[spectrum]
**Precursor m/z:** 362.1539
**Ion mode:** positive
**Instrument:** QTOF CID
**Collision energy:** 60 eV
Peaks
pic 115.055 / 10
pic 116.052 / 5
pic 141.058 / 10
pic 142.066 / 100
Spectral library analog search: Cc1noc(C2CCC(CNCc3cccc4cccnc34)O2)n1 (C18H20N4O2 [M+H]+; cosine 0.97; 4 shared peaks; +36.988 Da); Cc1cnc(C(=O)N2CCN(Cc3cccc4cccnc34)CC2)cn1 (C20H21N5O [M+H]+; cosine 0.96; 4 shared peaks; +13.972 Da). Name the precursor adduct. [M+H]+. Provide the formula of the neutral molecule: C18H23N3O3S. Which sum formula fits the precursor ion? C18H24N3O3S+. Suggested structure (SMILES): C(C)(C)CC1C(=O)NCCN1S(=O)(=O)Cc1cccc2cccnc12.
